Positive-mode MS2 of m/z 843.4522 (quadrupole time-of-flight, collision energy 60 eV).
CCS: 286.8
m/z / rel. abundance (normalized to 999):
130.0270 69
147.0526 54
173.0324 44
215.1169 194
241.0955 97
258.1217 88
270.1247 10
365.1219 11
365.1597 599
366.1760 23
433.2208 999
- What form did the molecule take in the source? [2M+Na]+
- Exact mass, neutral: 410.2318
- Identify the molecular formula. C23H30N4O3
- Putative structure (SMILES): Cc1cc(C)c(NC(=O)CNC(=O)NCc2cccnc2OC2CCCC2)c(C)c1
- Any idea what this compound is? 2-[({[2-(cyclopentyloxy)pyridin-3-yl]methyl}carbamoyl)amino]-N-(2,4,6-trimethylphenyl)acetamide
